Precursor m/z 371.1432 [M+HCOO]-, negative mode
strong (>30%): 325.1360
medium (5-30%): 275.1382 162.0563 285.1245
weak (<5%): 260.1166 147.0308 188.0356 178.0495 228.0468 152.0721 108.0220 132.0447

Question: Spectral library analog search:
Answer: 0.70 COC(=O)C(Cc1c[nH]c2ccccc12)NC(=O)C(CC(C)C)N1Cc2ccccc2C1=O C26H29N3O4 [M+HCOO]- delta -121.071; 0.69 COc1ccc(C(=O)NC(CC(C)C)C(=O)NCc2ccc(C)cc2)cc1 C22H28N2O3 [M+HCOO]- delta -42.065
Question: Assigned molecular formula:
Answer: C16H20F2N2O3
Question: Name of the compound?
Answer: N-{[2-(difluoromethoxy)-5-methoxyphenyl]methyl}-4-methylidenepiperidine-1-carboxamide
Question: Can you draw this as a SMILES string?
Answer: O(c1ccc(OC)cc1CNC(=O)N1CCC(=C)CC1)C(F)F
Question: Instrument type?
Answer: Bruker timsTOF Pro 2
Question: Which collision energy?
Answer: 20/40/60 eV combined
Question: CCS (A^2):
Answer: 191.0
